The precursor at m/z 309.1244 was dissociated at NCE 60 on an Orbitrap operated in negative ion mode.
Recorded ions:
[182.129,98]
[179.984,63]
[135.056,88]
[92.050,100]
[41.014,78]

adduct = [M-H]-
neutral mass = 310.1317
candidate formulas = C18H18N2O3 (-0.2 ppm), C10H22N4O5S (+1.9 ppm), C14H22F3O2P (+2.3 ppm), C13H18F4N2O2 (+4.0 ppm); 20 CHNOPSFCl formulas within 5 ppm
formula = C18H18N2O3
